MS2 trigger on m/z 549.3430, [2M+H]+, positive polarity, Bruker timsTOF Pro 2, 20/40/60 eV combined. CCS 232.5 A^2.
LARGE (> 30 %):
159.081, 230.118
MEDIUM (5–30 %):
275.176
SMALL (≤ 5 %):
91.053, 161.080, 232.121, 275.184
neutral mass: 274.1681
formula: C16H22N2O2
fragments: 275.176 C16H23N2O2+, 230.118 C14H16NO2+, 159.081 C11H11O+
smiles: c1(C(=O)N(C)CC(=O)N(C)C)ccc2c(c1)CCCC2
